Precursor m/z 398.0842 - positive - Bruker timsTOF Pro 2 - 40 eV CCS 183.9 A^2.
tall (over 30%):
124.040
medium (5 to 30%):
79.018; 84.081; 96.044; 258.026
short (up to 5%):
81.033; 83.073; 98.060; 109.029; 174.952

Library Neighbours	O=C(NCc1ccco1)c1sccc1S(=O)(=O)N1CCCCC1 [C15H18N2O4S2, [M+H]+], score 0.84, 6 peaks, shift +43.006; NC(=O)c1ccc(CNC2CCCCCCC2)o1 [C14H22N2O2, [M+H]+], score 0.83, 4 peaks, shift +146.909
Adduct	[M+H]+
Neutral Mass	397.0766
Formula	C16H19N3O5S2
Fragments	258.026 C10H12NO3S2+, 124.040 C6H6NO2+, 96.044 C5H6NO+, 84.081 C5H10N+, 79.018 C5H3O+
Diagnostic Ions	84.081 = tetrahydropyridinium (piperidine type)
Smiles	NC(=O)c1ccc(CNC(=O)c2sccc2S(=O)(=O)N2CCCCC2)o1
